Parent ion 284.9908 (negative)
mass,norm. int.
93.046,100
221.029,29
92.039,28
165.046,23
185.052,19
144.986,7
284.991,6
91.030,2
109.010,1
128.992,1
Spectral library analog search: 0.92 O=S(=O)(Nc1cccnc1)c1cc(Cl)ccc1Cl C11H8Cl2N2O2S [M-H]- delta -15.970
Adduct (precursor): [M-H]-
Exact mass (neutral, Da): 285.9979
From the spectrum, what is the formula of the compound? C11H8ClFN2O2S
Q: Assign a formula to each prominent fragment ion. 93.046 C5H5N2-
Calc. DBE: 8
Putative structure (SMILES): O=S(=O)(Nc1ccncc1)c1cc(F)cc(Cl)c1
Identified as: 3-chloro-5-fluoro-N-(pyridin-4-yl)benzene-1-sulfonamide
Which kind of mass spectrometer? Bruker timsTOF Pro 2
CE: 40 eV
CCS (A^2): 155.3
